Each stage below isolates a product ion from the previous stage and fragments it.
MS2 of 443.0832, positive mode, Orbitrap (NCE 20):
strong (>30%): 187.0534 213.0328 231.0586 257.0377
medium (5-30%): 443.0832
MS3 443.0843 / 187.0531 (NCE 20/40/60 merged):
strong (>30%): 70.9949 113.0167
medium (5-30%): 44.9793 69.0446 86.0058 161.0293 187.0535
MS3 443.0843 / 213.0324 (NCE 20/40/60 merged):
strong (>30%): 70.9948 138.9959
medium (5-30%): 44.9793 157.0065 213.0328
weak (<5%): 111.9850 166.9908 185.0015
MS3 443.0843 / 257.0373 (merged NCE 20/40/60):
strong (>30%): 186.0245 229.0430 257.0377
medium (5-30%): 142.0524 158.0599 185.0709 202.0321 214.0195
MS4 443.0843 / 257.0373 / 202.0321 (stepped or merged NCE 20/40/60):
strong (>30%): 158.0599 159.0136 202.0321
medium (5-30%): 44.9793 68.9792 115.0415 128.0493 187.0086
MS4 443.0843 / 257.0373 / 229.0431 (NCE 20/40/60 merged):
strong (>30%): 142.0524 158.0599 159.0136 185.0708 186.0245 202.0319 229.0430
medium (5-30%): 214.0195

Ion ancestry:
C20H19N4O4S2+, minus C13H8N2O2S gives C7H11N2O2S+
C20H19N4O4S2+, minus C12H10N2OS gives C8H9N2O3S+
1. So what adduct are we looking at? [M+H]+
2. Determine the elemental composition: C20H18N4O4S2
3. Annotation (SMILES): CCOC(=O)Cc1csc(NC(=O)c2sc3nc4ccc(OC)cc4cc3c2N)n1
